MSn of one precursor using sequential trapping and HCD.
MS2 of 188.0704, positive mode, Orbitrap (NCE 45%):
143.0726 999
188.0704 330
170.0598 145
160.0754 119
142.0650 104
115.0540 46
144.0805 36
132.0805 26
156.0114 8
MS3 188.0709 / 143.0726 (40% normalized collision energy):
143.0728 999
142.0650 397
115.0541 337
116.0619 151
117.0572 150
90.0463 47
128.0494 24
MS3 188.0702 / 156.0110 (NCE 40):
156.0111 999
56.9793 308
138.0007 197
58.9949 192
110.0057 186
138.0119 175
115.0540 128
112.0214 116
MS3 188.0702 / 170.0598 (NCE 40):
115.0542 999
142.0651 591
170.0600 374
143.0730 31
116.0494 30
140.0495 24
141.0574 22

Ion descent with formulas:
C11H10NO2+, minus CHO2 gives C10H9N+
C11H10NO2+, minus H2O gives C11H8NO+
1. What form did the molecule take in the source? [M+H]+
2. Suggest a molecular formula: C11H9NO2
3. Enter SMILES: C(C(=O)O)c1cnc2ccccc2c1
4. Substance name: 2-(QUINOLIN-3-YL)ACETIC ACID
